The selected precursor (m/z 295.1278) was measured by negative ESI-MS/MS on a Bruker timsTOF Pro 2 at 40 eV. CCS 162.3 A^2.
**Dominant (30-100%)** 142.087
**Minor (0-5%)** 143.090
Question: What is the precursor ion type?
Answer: [M-H]-
Question: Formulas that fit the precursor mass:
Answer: C12H19F3N2O3 (+1.0 ppm), C17H22ClFO (+2.6 ppm), C10H19ClF2N6 (+7.8 ppm), C13H26FO2PS (-8.2 ppm), C14H26ClFOS (-8.8 ppm); 27 CHNOPSFCl formulas within 10 ppm
Question: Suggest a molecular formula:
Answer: C12H19F3N2O3
Question: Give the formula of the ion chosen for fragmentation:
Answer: C12H18F3N2O3-
Question: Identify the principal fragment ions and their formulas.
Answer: 142.087 C7H12NO2-
Question: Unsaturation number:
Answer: 3
Question: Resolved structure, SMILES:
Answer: N1(C(=O)NC(CC)C(F)(F)F)CCC(C(=O)O)C(C)C1
